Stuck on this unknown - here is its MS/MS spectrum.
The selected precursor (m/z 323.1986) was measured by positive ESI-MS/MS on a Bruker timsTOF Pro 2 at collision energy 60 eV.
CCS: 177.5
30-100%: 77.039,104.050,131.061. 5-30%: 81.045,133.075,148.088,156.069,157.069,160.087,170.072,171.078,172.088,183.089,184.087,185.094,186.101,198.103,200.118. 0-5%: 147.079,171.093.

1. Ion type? [M+H]+
2. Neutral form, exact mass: 322.1906
3. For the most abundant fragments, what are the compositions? 200.118 C12H14N3+; 186.101 C11H12N3+; 185.094 C11H11N3+; 184.087 C11H10N3+; 172.088 C10H10N3+; 160.087 C9H10N3+; 131.061 C8H7N2+; 104.050 C7H6N+
4. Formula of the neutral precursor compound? C18H22N6
5. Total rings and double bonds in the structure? 11
6. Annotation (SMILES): c1(C#N)c(N2CCC(N(C)Cc3ncccn3)C2)cc(C)nc1C
